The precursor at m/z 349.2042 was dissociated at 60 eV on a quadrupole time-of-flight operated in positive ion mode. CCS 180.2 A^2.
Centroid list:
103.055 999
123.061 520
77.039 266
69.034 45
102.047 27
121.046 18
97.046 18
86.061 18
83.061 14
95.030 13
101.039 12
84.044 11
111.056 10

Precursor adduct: [M+H]+
State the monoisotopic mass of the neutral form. 348.1962
Looking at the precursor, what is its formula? C18H26FN4O2+
What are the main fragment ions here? 123.061 C8H8F+; 77.039 C6H5+; 69.034 C4H5O+
Which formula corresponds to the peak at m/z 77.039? C6H5+
m/z 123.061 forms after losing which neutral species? C10H18N4O2
Do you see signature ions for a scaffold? 77.039 = phenyl
Predicted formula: C18H25FN4O2
RDBE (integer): 8
Substructures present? urea; benzene ring; aryl fluoride
Write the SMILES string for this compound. CC(C)c1noc(CCCNC(=O)N(C)C(C)c2ccccc2F)n1
